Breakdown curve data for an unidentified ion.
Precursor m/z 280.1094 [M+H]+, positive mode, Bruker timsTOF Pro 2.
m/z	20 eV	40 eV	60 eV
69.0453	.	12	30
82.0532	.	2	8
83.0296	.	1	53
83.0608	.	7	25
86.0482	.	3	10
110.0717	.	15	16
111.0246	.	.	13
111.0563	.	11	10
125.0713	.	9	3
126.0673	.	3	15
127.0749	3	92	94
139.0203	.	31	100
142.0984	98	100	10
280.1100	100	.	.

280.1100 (C13H15FN3O3+) rules the low-energy spectrum, and 139.0203 (C7H4FO2+) rules the high-energy one.
Base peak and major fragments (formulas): 142.0984 C6H12N3O+, 139.0203 C7H4FO2+, 111.0246 C6H4FO+, 110.0717 C5H8N3+, 83.0608 C4H7N2+, 83.0296 C5H4F+
Anyone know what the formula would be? C13H14FN3O3
Give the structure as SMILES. COc1c(NC(=O)c2c(O)cccc2F)c(C)nn1C
